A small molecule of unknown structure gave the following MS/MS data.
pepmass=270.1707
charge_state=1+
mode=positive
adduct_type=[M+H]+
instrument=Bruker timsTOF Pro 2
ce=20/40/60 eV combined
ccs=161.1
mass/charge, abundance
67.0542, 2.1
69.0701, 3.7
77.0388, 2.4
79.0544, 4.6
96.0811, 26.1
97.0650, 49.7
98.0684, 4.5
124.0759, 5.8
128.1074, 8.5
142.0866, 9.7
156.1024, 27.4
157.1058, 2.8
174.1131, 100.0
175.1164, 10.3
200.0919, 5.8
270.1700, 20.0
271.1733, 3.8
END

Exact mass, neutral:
269.1627
Give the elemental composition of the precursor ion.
C14H24NO4+
Which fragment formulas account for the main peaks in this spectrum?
174.1131 C8H16NO3+, 156.1024 C8H14NO2+, 142.0866 C7H12NO2+, 97.0650 C6H9O+, 96.0811 C6H10N+
Annotate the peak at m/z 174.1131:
C8H16NO3+
The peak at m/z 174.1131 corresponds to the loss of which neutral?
C6H8O
Anyone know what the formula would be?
C14H23NO4
What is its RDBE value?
4
Structural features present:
carboxylic acid, amide, methoxy, piperidine
What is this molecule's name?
1-(2,2-dimethylcyclopropanecarbonyl)-4-(methoxymethyl)piperidine-4-carboxylic acid
Q: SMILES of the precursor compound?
COCC1(C(=O)O)CCN(C(=O)C2CC2(C)C)CC1
